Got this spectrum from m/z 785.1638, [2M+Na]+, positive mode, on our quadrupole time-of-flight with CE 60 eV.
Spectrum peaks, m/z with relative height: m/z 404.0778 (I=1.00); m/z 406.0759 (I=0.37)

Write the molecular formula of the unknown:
C20H16ClN3O3
Best-matching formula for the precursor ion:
C40H32Cl2N6NaO6+
